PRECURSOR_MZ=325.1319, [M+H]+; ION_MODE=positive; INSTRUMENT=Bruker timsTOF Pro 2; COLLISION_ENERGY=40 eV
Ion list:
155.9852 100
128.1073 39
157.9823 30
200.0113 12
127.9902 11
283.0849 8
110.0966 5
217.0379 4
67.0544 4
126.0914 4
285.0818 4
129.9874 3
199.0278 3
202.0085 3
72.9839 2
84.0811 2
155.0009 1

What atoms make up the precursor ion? C16H22ClN2O3+. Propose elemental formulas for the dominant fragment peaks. 283.0849 C13H16ClN2O3+; 155.9852 C6H3ClNO2+; 128.1073 C7H14NO+; 127.9902 C5H3ClNO+; 110.0966 C7H12N+. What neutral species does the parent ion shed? C3H6 (propene) to 283.0849. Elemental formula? C16H21ClN2O3. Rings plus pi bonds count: 7. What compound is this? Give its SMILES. c1(C(=O)N2CCOC3CCCC32)cnc(OC(C)C)c(Cl)c1.
